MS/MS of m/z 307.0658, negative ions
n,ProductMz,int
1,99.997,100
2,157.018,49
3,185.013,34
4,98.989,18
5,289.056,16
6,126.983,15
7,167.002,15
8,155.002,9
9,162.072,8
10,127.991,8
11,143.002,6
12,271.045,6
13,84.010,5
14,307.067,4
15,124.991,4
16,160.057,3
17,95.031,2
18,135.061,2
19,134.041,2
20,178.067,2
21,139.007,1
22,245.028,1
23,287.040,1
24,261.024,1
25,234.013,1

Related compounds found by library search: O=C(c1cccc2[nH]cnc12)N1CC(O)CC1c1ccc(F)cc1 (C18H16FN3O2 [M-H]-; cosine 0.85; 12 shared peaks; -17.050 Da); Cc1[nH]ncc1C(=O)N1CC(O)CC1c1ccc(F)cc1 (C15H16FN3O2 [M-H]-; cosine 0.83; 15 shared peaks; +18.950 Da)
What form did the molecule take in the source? [M-H]-
Q: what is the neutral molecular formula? C15H14ClFN2O2
Fragmentation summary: 289.056 C15H11ClFN2O-, 185.013 C7H6ClN2O2-, 167.002 C7H4ClN2O-, 162.072 C10H9FN-, 157.018 C6H6ClN2O-, 155.002 C6H4ClN2O-, 127.991 C5H3ClNO-, 126.983 C5H2ClNO-
Unsaturation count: 9
SMILES: O=C(c1cc(Cl)c[nH]1)N1CC(O)CC1c1ccc(F)cc1
Instrument: Bruker timsTOF Pro 2
Collision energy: 40 eV
Collision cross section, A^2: 169.7
